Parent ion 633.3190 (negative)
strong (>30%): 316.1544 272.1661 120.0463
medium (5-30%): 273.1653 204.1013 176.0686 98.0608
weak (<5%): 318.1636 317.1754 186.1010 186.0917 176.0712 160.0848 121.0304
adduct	[2M-H]-
neutral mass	317.1627
formula	C18H23NO4
precursor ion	C36H45N2O8-
fragments	316.1544 C18H22NO4-; 272.1661 C17H22NO2-; 204.1013 C12H14NO2-; 186.0917 C12H12NO-; 176.0712 C10H10NO2-; 120.0463 C7H6NO-; 98.0608 C5H8NO-
rdbe	8
groups	carboxylic acid; amide; benzene ring; piperidine
smiles	O=C(O)c1cccc(C(=O)N2CCC(OC3CCCC3)CC2)c1
instrument	Bruker timsTOF Pro 2
collision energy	60 eV
ccs	260.9
